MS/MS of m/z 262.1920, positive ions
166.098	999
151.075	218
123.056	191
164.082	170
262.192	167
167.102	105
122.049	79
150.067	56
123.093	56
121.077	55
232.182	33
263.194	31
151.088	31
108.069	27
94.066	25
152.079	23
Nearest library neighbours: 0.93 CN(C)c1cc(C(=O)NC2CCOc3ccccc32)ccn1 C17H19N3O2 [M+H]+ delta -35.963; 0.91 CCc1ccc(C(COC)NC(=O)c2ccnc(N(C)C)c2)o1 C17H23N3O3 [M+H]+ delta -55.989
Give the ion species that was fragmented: [M+H]+
Proposed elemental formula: C15H23N3O
How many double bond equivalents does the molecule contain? 6
What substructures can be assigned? amide, pyridine
Assigned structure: CC1CCC(NC(=O)c2ccnc(N(C)C)c2)CC1
Identity: 2-(dimethylamino)-N-[(1r,4r)-4-methylcyclohexyl]pyridine-4-carboxamide
MS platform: Bruker timsTOF Pro 2
Energy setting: 40 eV
CCS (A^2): 172.9
